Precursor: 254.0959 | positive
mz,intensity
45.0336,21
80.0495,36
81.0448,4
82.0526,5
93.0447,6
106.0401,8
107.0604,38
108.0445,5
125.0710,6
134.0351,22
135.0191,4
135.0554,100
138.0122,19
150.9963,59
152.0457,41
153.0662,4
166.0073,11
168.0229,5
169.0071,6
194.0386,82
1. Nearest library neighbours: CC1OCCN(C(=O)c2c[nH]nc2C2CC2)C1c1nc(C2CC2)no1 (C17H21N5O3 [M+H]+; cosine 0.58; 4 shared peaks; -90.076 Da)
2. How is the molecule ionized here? [M+H]+
3. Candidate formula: C11H15N3O2S
4. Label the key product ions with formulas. 194.0386 C8H8N3OS+, 166.0073 C6H4N3OS+, 150.9963 C6H3N2OS+, 138.0122 C5H4N3S+, 45.0336 C2H5O+
5. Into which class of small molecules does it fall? Organoheterocyclic compounds > Pyrrolopyrimidines
6. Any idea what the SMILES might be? n1(CCOC(C)C)c(=S)[nH]c(=O)c2[nH]ccc21
7. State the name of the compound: Verdiperstat
8. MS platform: Orbitrap ID-X
9. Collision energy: NCE 60%
